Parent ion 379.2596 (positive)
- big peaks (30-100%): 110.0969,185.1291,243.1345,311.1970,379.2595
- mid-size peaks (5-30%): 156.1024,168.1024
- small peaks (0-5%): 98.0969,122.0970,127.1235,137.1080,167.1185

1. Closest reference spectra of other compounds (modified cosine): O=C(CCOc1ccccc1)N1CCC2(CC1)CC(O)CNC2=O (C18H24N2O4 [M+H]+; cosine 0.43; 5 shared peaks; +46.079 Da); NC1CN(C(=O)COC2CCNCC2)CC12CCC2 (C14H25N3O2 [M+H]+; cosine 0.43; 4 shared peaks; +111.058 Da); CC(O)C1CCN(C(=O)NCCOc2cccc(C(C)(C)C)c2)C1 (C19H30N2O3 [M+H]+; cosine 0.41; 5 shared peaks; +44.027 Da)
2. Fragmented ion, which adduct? [M+H]+
3. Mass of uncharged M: 378.2519
4. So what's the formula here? C21H34N2O4
5. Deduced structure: O=C(COC1CCCC1)N1CC2CCCN(C(=O)COC3CCCC3)C2C1
6. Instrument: Bruker timsTOF Pro 2
7. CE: stepped 20/40/60 eV
8. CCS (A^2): 195.3
